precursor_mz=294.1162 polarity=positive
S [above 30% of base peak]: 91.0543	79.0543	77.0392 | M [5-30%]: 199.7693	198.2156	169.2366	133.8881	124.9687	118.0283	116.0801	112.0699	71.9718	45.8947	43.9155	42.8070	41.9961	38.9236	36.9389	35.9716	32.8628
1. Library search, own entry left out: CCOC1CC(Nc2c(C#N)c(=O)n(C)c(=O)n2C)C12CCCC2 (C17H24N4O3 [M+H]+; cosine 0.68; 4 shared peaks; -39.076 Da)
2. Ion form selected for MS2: [M+H]+
3. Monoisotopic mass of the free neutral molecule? 293.1086
4. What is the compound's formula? C15H19NO3S
5. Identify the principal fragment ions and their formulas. 91.0543 C7H7+, 79.0543 C6H7+, 77.0392 C6H5+
6. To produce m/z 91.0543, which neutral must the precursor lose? C8H13NO3S
7. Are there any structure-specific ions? 91.0543 = benzyl/tropylium; 77.0392 = phenyl
8. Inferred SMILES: c1ccc(CN(C)S(=O)(=O)c2cc(C)oc2C)cc1C
9. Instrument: Bruker timsTOF Pro 2
10. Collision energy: 60 eV
11. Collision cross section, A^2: 252.5
